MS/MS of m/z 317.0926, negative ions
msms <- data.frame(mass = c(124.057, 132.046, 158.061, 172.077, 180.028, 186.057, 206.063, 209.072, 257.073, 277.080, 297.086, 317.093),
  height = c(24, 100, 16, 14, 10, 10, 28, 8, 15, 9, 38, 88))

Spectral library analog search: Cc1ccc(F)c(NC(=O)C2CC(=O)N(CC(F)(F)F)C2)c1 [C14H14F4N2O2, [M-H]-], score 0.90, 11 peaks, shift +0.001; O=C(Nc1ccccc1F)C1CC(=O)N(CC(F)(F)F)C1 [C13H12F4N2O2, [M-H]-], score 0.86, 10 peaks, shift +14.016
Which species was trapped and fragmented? [M-H]-
Possible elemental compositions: C14H14F4N2O2 (+2.3 ppm), C8H16F2N4O7 (+3.7 ppm), C16H21ClF2S (-6.9 ppm); 69 CHNOPSFCl formulas within 10 ppm
Give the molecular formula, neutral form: C14H14F4N2O2
Formula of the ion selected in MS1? C14H13F4N2O2-
Product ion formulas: 297.086 C14H12F3N2O2-, 206.063 C11H9FNO2-, 158.061 C10H8NO-, 132.046 C8H6NO-, 124.057 C7H7FN-
Any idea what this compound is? N-(2-fluoro-4-methylphenyl)-5-oxo-1-(2,2,2-trifluoroethyl)pyrrolidine-3-carboxamide
Proposed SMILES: c1c(C)ccc(NC(=O)C2CC(=O)N(CC(F)(F)F)C2)c1F
Which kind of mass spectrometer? Bruker timsTOF Pro 2
Collision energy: stepped 20/40/60 eV
CCS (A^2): 170.5
